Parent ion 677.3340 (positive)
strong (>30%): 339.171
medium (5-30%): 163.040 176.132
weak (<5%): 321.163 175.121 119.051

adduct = [2M+H]+
neutral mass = 338.1630
formula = C20H22N2O3
fragments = 339.171 C20H23N2O3+; 176.132 C11H16N2+; 163.040 C9H7O3+
smiles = O=C(O)Cc1cccc(C(=O)N2CCCCCC2c2ccncc2)c1
instrument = Bruker timsTOF Pro 2
collision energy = 60 eV
ccs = 251.4
